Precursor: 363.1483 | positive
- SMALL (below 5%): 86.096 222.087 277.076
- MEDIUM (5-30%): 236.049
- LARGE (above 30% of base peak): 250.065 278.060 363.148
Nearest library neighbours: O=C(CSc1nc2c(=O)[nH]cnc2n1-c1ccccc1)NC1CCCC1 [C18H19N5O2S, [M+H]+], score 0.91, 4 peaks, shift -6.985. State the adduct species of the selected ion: [M+H]+. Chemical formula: C17H22N4O3S. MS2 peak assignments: 278.060 C12H12N3O3S+; 277.076 C12H13N4O2S+; 250.065 C11H12N3O2S+; 236.049 C10H10N3O2S+; 86.096 C5H12N+. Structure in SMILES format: Cc1cnc2c(c1SCC(=O)NC1CCCC1)c(=O)n(C)c(=O)n2C. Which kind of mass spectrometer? Orbitrap ID-X. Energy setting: 15% (normalized).
